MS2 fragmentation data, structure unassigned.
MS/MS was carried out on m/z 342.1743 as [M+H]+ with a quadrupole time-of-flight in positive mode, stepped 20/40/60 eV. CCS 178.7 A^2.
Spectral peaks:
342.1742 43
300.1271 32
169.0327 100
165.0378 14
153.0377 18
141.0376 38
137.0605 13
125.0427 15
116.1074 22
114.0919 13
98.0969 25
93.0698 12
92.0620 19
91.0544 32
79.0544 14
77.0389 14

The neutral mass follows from [M+H]+ as 342.1743 - 1.0073 = 341.1670 Da.
For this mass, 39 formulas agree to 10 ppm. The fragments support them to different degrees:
C15H21F2N5O2 +2.0 ppm, 78%
C17H27NO4S +2.8 ppm, 100%
C18H20FN5O +5.4 ppm, 74%
Highest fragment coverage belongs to C17H27NO4S, which deviates by +2.8 ppm and has RDBE 5.
Interpreting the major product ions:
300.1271 C14H22NO4S+, loss of propene (C3H6)
169.0327 C8H9O2S+, loss of C9H19NO2
141.0376 C7H9OS+, loss of C10H19NO3
116.1074 C6H14NO+, loss of C11H14O3S
98.0969 C6H12N+, loss of C11H16O4S
92.0620 C7H8+, loss of C10H20NO4S
91.0544 C7H7+, loss of C10H21NO4S
Final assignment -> 4-(4,5-dimethyl-2-propoxybenzenesulfonyl)-2,6-dimethylmorpholine, C17H27NO4S, c1c(C)c(C)cc(S(=O)(=O)N2CC(C)OC(C)C2)c1OCCC
